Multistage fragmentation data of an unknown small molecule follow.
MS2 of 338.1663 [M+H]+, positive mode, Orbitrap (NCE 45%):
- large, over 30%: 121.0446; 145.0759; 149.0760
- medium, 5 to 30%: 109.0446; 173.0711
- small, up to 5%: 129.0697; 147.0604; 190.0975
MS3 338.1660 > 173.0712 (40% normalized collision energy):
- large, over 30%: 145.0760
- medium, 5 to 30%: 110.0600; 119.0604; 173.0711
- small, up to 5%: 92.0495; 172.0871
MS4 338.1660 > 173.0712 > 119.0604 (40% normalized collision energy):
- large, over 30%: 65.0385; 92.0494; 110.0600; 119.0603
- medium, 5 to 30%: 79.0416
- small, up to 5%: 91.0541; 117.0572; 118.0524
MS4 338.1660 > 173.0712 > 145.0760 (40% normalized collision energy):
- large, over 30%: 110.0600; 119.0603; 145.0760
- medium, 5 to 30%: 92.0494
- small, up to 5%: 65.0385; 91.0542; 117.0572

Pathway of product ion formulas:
C20H21FN3O+ -(C10H12FN)-> C10H9N2O+ -(C3H2O)-> C7H7N2+
C20H21FN3O+ -(C10H12FN)-> C10H9N2O+ -(CO)-> C9H9N2+
formula: C20H20FN3O
smiles: Cc1cccn2c(CC(=O)NCC3(c4ccc(F)cc4)CC3)cnc12
